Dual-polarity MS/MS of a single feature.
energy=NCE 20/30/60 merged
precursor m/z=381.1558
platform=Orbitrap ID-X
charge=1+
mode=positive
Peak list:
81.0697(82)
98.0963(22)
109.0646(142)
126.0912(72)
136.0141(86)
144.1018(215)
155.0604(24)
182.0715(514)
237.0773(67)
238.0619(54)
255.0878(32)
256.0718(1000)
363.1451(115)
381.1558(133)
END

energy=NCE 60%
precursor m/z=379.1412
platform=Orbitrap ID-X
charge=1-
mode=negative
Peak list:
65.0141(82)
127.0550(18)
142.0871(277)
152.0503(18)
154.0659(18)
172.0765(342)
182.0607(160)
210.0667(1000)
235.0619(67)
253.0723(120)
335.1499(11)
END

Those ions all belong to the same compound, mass 380.1485 from 381.1558 as [M+H]+; 380.1485 from 379.1412 as [M-H]-.
{"formula": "C20H20N4O4", "fragments": "from the [M+H]+ precursor, 363.1451 C20H19N4O3+; 182.0715 C11H8N3+; 144.1018 C7H14NO2+; 109.0646 C7H9O+; 81.0697 C6H9+", "smiles": "O=C(NC1CCCCC1C(=O)O)c1c[nH]n2c(=O)cc(-c3ccccc3)nc12"}
